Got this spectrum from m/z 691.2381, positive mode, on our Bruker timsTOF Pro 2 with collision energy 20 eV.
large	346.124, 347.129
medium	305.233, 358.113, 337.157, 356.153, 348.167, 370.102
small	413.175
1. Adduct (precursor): [2M+H]+
2. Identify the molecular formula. C17H19N3O3S
